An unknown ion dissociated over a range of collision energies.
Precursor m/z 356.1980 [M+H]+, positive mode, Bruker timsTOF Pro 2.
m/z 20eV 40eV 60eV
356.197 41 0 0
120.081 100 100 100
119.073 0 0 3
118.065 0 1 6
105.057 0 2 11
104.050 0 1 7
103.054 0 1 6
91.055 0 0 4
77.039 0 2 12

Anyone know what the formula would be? C20H25N3O3. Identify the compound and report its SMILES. Cc1ccoc1C(=O)NC1CCN(C(=O)CN(C)c2ccccc2)CC1.
